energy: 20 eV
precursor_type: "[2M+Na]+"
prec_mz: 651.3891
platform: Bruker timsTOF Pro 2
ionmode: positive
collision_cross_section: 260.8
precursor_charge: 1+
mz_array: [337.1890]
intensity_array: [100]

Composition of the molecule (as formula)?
C19H26N2O2
What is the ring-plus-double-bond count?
8
